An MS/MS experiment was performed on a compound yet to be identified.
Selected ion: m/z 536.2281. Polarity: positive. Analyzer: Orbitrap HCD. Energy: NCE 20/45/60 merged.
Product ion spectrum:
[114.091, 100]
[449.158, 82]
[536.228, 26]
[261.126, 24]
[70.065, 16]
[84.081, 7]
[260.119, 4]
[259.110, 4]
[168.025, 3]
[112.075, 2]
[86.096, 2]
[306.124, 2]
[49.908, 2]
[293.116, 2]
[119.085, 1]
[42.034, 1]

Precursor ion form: [M+H]+
Monoisotopic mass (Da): 535.2195
Precursor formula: C29H29F3N5O2+
Which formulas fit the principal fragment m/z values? 449.158 C25H20F3N4O+; 114.091 C6H12NO+; 70.065 C4H8N+
m/z 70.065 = C4H8N+
What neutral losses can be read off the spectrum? C4H9NO (morpholine) to 449.158
What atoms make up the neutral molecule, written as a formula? C29H28F3N5O2
Calc. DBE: 17
Q: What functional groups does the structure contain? amide, tertiary amine, benzene ring, morpholine, pyrimidine, trifluoromethyl
Proposed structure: Cc1ccc(C(=O)Nc2cccc(C(F)(F)F)c2)cc1-c1ccc2nc(NCCN3CCOCC3)ncc2c1
Assigned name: AMG-47a
